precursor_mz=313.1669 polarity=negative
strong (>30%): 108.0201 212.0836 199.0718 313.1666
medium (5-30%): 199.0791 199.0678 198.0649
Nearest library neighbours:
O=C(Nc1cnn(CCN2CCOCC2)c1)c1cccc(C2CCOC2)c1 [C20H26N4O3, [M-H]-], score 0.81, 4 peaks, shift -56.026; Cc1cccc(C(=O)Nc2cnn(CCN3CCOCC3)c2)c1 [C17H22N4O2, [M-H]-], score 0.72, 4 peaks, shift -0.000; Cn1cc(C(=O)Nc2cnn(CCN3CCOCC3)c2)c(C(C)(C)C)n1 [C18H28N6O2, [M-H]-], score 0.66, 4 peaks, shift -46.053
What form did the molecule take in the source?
[M-H]-
Which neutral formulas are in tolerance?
C17H22N4O2 (-0.3 ppm), C14H28F2O3S (+4.6 ppm), C9H27ClN8S (-8.3 ppm), C9H23FN6O5 (+8.8 ppm); 29 CHNOPSFCl formulas within 10 ppm
What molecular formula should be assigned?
C17H22N4O2
Top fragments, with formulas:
108.0201 C4H2N3O-
What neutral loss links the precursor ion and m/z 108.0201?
C13H19NO
Connectivity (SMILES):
N1(CCn2cc(NC(=O)c3ccccc3C)cn2)CCOCC1
Instrument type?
Bruker timsTOF Pro 2
Collision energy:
40 eV
CCS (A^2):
184.4
